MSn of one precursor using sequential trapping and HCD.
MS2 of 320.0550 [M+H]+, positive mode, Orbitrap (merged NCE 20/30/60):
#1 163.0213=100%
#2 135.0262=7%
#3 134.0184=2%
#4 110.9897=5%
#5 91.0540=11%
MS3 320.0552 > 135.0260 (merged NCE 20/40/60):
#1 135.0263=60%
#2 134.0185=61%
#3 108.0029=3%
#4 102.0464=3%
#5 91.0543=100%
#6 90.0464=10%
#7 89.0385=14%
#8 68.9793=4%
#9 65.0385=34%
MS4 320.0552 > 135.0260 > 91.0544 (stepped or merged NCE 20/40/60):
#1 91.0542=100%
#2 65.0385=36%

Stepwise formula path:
C16H12F2NO2S+ -(C8H5F2NO2)-> C8H7S+ -(CS)-> C7H7+
{"formula": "C16H11F2NO2S", "smiles": "O=C(NCc1ccc(-c2ccsc2)o1)c1c(F)cccc1F"}
